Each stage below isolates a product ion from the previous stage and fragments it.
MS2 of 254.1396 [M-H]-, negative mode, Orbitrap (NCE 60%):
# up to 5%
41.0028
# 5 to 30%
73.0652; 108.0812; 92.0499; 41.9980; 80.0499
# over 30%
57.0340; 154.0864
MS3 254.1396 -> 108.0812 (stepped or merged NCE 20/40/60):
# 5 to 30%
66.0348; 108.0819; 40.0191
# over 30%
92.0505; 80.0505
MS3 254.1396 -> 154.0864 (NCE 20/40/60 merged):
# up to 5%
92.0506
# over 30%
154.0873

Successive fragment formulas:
C13H20NO4- -(C6H10O4)-> C7H10N-
C13H20NO4- -(C5H8O2)-> C8H12NO2-
formula	C13H21NO4
smiles	CC(C)(C)OC(=O)N1CC2C(C1C(=O)O)C2(C)C
